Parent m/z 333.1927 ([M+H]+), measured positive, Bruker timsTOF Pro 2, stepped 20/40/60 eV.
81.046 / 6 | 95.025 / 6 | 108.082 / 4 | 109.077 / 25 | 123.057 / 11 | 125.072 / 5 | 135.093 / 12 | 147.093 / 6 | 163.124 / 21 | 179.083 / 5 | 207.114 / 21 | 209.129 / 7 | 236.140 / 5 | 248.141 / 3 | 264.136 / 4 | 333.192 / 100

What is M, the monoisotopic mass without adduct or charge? 332.1848. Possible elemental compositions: C17H24N4O3 (+1.8 ppm), C15H29N2O4P (-3.2 ppm), C14H28ClF3N2O (+3.6 ppm), C12H24F4N4O2 (+5.7 ppm); 26 CHNOPSFCl formulas within 10 ppm. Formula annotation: C17H24N4O3. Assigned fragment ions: 209.129 C11H17N2O2+, 207.114 C11H15N2O2+, 163.124 C10H15N2+, 147.093 C9H11N2+, 135.093 C8H11N2+, 123.057 C6H7N2O+, 109.077 C6H9N2+, 95.025 C4H3N2O+. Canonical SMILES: CCn1cc(C2OCCCC2C(=O)N2CC(=O)N(C3CC3)C2)cn1.
